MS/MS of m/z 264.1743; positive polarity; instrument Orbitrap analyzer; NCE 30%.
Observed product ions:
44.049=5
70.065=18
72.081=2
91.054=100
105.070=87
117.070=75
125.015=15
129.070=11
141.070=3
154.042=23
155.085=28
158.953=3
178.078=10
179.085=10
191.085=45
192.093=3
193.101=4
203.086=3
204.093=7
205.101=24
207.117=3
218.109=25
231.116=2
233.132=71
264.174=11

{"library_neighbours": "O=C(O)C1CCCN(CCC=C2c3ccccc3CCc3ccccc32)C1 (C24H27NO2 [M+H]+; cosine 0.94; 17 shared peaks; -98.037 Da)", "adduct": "[M+H]+", "neutral_mass": "263.1674", "candidate_formulas": "C9H19F2N7 (+0.1 ppm), C11H25N3O2S (+1.0 ppm), C19H21N (-1.4 ppm)", "formula": "C19H21N", "fragments": "233.132 C18H17+; 191.085 C15H11+; 117.070 C9H9+; 105.070 C8H9+; 91.054 C7H7+", "neutral_losses": "CH5N (methylamine) to 233.132", "smiles": "CNCCC=C1c2ccccc2CCc2ccccc21", "name": "nortriptyline"}
